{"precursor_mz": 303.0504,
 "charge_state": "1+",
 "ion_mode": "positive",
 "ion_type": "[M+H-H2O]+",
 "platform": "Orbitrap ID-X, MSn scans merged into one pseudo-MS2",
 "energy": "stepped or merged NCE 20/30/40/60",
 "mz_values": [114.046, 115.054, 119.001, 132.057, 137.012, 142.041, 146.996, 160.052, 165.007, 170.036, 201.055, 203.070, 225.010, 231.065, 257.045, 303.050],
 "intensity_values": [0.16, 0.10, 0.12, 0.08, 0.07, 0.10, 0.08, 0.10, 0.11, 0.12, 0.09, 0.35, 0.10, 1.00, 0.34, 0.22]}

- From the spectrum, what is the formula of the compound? C15H12O8
- Any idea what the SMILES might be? COc1cc(O)c(C(=O)O)c(-c2c(C)cc(C(=O)O)oc2=O)c1
- Structure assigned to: alternarian acid
